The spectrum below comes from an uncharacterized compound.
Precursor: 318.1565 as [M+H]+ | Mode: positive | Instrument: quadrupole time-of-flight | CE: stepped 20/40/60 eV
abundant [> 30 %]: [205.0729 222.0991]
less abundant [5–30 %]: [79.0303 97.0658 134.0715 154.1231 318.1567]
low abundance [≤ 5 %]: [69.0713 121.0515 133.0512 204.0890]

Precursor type [M+H]+; M(neutral) = 318.1565 - 1.0073 = 317.1492 Da.
Candidates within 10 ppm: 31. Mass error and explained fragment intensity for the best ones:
C15H19N5O3 +1.4 ppm, 100%
C12H20FN5O4 -2.2 ppm, 99%
C13H24N3O4P -3.8 ppm, 100%
C10H20ClN9O +4.1 ppm, 99%
C13H18F3N5O +9.1 ppm, 99%
Tied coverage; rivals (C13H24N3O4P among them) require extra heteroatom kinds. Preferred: C15H19N5O3, +1.4 ppm, RDBE 9.
Annotated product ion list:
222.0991 C9H12N5O2+, loss of C6H8O
205.0729 C9H9N4O2+, loss of C6H11NO
154.1231 C9H16NO+, loss of C6H4N4O2
121.0515 C5H5N4+, loss of C10H15NO3
97.0658 C6H9O+, loss of C9H11N5O2
79.0303 C4H3N2+, loss of C11H17N3O3
69.0713 C5H9+, loss of C10H11N5O3
Each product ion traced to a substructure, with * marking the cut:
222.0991 *NCCCn1c(-c2ncccn2)noc1=O
205.0729 *CCCn1c(-c2ncccn2)noc1=O
154.1231 *CCCNC(=O)C1CCCC1
97.0658 *C(=O)C1CCCC1
Correct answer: O=C(NCCCn1c(-c2ncccn2)noc1=O)C1CCCC1 with formula C15H19N5O3
